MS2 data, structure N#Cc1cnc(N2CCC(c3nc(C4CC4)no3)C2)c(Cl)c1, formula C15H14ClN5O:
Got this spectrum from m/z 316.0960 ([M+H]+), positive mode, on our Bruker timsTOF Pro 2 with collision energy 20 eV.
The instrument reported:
87.0446, 0.144; 166.0163, 0.926 C7H5ClN3+; 206.0478, 0.077 C10H9ClN3+; 206.0523, 0.129; 216.0397, 0.215; 232.0284, 0.350 C11H7ClN3O+; 234.0429, 1.000 C11H9ClN3O+; 316.0954, 0.961 C15H15ClN5O+
Ion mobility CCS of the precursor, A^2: 171.8
